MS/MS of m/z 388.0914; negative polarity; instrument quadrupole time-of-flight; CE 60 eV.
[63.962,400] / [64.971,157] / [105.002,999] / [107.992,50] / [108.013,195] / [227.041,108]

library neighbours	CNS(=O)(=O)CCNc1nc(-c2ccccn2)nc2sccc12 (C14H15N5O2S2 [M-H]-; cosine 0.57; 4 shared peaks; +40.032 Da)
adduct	[M-H]-
formula	C17H19N5O2S2
smiles	CN(C)S(=O)(=O)C1(CNc2nc(-c3ccccn3)nc3sccc23)CC1
